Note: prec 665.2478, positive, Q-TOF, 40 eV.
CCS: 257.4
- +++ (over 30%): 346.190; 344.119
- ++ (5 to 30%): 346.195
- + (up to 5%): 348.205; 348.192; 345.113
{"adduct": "[2M+Na]+", "neutral_mass": "321.1289", "formula": "C16H17F2N3O2"}
